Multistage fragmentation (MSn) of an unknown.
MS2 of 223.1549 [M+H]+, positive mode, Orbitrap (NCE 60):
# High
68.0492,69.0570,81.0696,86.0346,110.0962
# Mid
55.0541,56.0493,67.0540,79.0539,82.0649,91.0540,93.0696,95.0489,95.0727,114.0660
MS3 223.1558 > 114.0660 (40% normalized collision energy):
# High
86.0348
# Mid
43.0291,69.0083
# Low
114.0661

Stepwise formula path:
C11H19N4O+ -(C7H11N)-> C4H8N3O+
- Empirical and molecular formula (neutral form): C11H18N4O
- SMILES: CCn1c(C2NCCC2C2CC2)n[nH]c1=O
